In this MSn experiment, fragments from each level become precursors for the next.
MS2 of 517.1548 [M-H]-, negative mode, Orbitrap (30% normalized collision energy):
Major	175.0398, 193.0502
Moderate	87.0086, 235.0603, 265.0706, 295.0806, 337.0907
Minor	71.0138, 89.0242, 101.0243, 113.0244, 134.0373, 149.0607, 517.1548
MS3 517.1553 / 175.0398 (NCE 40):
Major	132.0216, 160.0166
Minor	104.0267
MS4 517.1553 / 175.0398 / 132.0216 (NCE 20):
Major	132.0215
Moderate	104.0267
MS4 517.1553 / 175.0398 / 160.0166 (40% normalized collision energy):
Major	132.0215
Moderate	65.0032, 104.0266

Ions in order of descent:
C22H29O14-, minus C12H22O11 gives C10H7O3-, minus C2H3O gives C8H4O2-
C22H29O14-, minus C12H22O11 gives C10H7O3-, minus CH3 gives C9H4O3-
Formula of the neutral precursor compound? C22H30O14. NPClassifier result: Shikimates and Phenylpropanoids; Phenylpropanoids (C6-C3). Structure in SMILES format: COc1cc(C=CC(=O)OCC2OC(OC3(CO)OC(CO)C(O)C3O)C(O)C(O)C2O)ccc1O. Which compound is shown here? Arillatose B.
